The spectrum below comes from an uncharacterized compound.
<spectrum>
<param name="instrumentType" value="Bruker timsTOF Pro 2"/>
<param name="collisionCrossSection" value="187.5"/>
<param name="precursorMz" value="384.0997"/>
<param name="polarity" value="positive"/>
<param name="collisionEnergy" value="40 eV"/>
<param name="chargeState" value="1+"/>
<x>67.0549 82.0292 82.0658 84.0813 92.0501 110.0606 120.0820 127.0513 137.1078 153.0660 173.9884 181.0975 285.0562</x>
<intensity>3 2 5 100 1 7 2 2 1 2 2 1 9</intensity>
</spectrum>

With [M+H]+ as the ion type, we get M = 384.0997 - 1.0073 = 383.0924.
Elemental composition C16H19Cl2N5O2 (+2.2 ppm, RDBE 9), picked from 153 formulas within 10 ppm.
Peak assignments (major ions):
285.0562 C13H15Cl2N2O+, loss of C3H5N3O
110.0606 C6H8NO+, loss of C10H12Cl2N4O
84.0813 C5H10N+, loss of C11H10Cl2N4O2; tetrahydropyridinium (piperidine type)
82.0658 C5H8N+, loss of C11H12Cl2N4O2
In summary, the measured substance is Cc1cc(Cl)c(NC(=O)N2CCCC(n3cc(CO)nn3)C2)cc1Cl, of composition C16H19Cl2N5O2.
